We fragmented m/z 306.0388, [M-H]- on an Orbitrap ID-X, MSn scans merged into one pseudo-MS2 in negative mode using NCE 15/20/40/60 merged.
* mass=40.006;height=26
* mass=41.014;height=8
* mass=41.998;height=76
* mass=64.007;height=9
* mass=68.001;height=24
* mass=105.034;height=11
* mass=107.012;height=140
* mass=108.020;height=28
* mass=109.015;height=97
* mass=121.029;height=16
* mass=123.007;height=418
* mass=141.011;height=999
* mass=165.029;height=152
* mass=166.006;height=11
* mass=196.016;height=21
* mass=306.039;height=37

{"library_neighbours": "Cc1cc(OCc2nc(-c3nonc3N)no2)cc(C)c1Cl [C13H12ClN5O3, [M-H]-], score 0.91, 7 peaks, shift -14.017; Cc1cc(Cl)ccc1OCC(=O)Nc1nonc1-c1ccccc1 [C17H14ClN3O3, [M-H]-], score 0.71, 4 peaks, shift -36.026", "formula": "C12H10ClN5O3", "precursor_ion": "C12H9ClN5O3-", "groups": "benzene ring; aryl chloride", "smiles": "Cc1cc(Cl)ccc1OCc1nc(-c2nonc2N)no1", "name": "4-{5-[(4-chloro-2-methylphenoxy)methyl]-1,2,4-oxadiazol-3-yl}-1,2,5-oxadiazol-3-amine"}
